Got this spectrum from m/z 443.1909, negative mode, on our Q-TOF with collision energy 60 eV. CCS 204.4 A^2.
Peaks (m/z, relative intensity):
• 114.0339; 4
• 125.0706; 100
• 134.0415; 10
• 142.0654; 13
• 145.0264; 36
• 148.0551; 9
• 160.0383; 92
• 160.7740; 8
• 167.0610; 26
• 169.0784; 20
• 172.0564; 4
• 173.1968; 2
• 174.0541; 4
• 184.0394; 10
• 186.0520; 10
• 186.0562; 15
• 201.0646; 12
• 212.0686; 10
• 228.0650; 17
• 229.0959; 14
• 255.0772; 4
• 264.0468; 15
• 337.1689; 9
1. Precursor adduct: [M+HCOO]-
2. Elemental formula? C19H25F3N4O2
3. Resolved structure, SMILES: CC(=O)N1CCC(NC(=O)NC2CCN(c3ccccc3C(F)(F)F)C2)CC1
